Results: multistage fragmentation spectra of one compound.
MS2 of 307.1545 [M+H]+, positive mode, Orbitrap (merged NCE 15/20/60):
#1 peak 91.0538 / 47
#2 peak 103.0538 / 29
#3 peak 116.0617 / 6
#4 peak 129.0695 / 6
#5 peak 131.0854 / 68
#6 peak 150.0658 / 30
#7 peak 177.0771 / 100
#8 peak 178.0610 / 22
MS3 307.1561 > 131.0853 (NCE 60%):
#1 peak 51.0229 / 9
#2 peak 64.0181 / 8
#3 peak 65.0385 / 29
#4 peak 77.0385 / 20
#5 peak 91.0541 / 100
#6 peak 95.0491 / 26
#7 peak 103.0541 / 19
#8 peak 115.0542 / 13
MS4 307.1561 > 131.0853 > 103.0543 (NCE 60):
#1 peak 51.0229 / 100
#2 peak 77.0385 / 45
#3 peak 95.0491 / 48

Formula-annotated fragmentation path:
C18H19N4O+ -(C8H8N4O)-> C10H11+ -(C2H4)-> C8H7+
Question: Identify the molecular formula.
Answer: C18H18N4O
Question: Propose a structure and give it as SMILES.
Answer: Cn1cnc2c(C(=O)NC3(c4ccccc4)CCC3)ccnc21
